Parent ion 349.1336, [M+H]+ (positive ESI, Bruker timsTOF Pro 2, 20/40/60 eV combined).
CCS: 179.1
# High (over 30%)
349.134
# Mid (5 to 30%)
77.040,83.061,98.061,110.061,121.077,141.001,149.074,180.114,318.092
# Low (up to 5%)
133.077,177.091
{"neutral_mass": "348.1256", "neutral_losses": "CH5N (methylamine) to 318.092", "diagnostic_ions": "77.040 = phenyl", "formula": "C16H20N4O3S", "groups": "lactam, sulfonamide, benzene ring, imidazole", "name": "N-{[(2R,3S)-1-methyl-2-(1-methyl-1H-imidazol-2-yl)-5-oxopyrrolidin-3-yl]methyl}benzenesulfonamide", "smiles": "CN1C(=O)CC(CNS(=O)(=O)c2ccccc2)C1c1nccn1C"}
